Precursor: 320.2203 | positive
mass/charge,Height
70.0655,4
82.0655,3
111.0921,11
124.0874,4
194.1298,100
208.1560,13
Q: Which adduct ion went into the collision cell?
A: [M+H]+
Q: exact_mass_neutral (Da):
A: 319.2121
Q: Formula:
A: C15H25N7O
Q: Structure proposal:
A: CCCCn1nnnc1CN1CCCC1c1noc(C(C)C)n1
Q: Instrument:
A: Bruker timsTOF Pro 2
Q: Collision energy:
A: stepped 20/40/60 eV
Q: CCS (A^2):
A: 178.6
